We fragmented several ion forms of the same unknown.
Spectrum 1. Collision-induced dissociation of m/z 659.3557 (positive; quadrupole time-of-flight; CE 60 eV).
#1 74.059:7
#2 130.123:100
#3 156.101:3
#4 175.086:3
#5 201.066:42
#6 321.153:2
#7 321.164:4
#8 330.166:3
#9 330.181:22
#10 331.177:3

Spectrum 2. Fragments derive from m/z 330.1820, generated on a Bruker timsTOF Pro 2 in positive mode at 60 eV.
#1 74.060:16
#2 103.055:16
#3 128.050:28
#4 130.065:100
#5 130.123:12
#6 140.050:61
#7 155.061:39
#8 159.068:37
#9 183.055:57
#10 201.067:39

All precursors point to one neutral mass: 329.1742 from 659.3557 as [2M+H]+; 329.1747 from 330.1820 as [M+H]+.
formula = C18H23N3O3
fragments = from the [M+H]+ precursor, 201.067 C11H9N2O2+; 183.055 C11H7N2O+; 155.061 C10H7N2+; 140.050 C10H6N+; 130.065 C9H8N+
smiles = c1ccc2c(CNC(=O)N3CCOC(CCC)C3)cc(=O)[nH]c2c1
name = N-[(2-oxo-1,2-dihydroquinolin-4-yl)methyl]-2-propylmorpholine-4-carboxamide
